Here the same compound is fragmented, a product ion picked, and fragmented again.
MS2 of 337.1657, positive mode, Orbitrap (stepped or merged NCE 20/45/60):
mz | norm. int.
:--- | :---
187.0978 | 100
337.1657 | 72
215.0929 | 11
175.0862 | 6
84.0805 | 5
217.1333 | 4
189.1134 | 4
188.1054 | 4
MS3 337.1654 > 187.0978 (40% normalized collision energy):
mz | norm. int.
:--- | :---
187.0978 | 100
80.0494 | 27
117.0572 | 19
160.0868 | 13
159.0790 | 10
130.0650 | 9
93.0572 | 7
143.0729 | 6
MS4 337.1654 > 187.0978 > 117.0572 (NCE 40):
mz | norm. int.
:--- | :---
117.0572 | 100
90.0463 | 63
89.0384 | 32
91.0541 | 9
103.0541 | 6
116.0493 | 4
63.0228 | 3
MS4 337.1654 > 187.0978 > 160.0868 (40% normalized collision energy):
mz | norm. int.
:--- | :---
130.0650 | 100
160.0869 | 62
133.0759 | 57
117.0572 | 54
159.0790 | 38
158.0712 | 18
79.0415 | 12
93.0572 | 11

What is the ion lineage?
C19H21N4O2+ -(C9H10O2)-> C10H11N4+ -(C2H4N3)-> C8H7N+
C19H21N4O2+ -(C9H10O2)-> C10H11N4+ -(CHN)-> C9H10N3+
Adduct: [M+H]+
Formula: C19H20N4O2
Smiles: CCOc1ccccc1C(=O)NCc1cc(-c2ccncc2)nn1C
